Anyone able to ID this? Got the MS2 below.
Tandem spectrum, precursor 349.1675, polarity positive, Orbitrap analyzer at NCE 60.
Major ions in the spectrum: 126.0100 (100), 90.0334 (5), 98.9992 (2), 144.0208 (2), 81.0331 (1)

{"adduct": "[M+H]+", "precursor_ion": "C19H26ClN2O2+", "fragments": "126.0100 C6H5ClN+, 90.0334 C6H4N+", "formula": "C19H25ClN2O2", "rdbe": "8", "name": "N-{4-[(6-chloro-3-pyridinyl)methoxy]-3-methoxybenzyl}-N-pentylamine", "smiles": "CCCCCNCc1ccc(OCc2ccc(Cl)nc2)c(OC)c1"}
